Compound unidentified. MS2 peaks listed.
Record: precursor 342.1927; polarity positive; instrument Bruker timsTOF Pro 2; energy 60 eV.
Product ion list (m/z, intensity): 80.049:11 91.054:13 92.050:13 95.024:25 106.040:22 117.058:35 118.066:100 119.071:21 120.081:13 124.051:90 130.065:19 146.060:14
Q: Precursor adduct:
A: [M+H]+
Q: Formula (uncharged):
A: C18H23N5O2
Q: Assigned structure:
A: CCOc1cncc(NCC2CC(=O)N(CC)C2c2cccnc2)n1
